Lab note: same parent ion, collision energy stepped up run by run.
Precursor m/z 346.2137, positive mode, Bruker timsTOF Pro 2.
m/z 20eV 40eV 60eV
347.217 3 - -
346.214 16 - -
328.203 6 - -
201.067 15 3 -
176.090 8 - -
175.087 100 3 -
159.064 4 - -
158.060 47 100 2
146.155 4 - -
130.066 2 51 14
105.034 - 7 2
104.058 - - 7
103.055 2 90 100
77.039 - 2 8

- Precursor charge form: [M+H]+
- What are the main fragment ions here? 201.067 C11H9N2O2+, 175.087 C10H11N2O+, 158.060 C10H8NO+, 130.066 C9H8N+
- Formula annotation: C19H27N3O3
- Assigned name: 3-(3-hydroxy-2,2,4-trimethylpentyl)-1-[(2-phenyl-1,3-oxazol-4-yl)methyl]urea
- Enter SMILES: CC(C)C(O)C(C)(C)CNC(=O)NCc1coc(-c2ccccc2)n1
